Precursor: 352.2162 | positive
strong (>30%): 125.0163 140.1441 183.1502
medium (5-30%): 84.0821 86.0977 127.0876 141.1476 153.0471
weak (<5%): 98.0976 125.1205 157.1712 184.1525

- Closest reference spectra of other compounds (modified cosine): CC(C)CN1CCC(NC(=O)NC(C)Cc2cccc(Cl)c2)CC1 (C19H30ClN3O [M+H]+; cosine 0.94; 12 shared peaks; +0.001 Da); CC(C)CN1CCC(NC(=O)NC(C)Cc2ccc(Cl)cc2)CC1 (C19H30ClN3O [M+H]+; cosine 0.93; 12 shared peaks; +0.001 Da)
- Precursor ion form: [M+H]+
- What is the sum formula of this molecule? C19H30ClN3O
- PRECURSOR_FORMULA: C19H31ClN3O+
- Can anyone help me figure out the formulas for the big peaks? 183.1502 C10H19N2O+, 153.0471 C9H10Cl+, 140.1441 C9H18N+, 127.0876 C6H11N2O+, 125.0163 C7H6Cl+, 98.0976 C6H12N+, 86.0977 C5H12N+, 84.0821 C5H10N+
- Substructure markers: 125.0163 = chlorobenzyl, 84.0821 = tetrahydropyridinium (piperidine type)
- Unsaturation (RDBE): 6
- Compound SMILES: C1CN(CC(C)C)CCC1NC(=O)NC(CC)c1ccc(Cl)cc1
- Which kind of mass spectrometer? Bruker timsTOF Pro 2
- CE: 40 eV
- Collision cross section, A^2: 189.0
